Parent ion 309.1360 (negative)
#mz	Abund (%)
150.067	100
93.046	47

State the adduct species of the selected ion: [M-H]-
Exact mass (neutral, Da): 310.1430
Empirical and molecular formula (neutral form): C17H18N4O2
Determine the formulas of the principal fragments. 150.067 C7H8N3O-; 93.046 C5H5N2-
Resolved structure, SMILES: CNC(=O)c1cccc(NC(=O)NC2Cc3ccccc3C2)n1
Give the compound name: 6-{[(2,3-dihydro-1H-inden-2-yl)carbamoyl]amino}-N-methylpyridine-2-carboxamide
Instrument: Bruker timsTOF Pro 2
Collision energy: stepped 20/40/60 eV
CCS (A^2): 183.3
